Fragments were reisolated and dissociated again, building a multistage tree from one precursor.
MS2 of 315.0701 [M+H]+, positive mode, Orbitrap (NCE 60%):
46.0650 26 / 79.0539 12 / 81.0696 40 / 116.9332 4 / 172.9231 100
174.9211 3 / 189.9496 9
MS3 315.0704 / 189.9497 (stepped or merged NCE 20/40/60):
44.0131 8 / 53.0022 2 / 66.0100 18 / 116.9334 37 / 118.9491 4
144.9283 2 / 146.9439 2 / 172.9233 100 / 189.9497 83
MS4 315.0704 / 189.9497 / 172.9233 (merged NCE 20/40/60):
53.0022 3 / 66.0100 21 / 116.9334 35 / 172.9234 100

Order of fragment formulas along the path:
C13H20BrN2O2+, minus C8H15N gives C5H5BrNO2+, minus H3N gives C5H2BrO2+
Neutral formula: C13H19BrN2O2. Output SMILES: CN(C)C1(CNC(=O)c2ccc(Br)o2)CCCC1.
